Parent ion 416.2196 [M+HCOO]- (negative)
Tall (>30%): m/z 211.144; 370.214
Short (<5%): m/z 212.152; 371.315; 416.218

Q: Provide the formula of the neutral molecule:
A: C21H29N3O3
Q: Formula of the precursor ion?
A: C22H30N3O5-
Q: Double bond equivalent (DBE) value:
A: 9
Q: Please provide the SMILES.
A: C(C)(=O)N1CCN(C(=O)NC2Cc3ccccc3C2)CCC12CCOCC2
Q: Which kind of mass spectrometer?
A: Bruker timsTOF Pro 2
Q: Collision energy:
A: 20 eV
Q: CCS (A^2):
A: 211.5
